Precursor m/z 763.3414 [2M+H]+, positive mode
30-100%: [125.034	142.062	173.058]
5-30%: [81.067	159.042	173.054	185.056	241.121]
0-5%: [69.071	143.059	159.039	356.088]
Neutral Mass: 381.1664
Formula: C19H22F3N3O2
Precursor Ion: C38H45F6N6O4+
Smiles: Cn1nc(C(=O)NC(c2cccc(C(F)(F)F)c2)C2CCCCC2)cc1O
Instrument: Bruker timsTOF Pro 2
Collision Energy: 60 eV
Ccs: 278.1
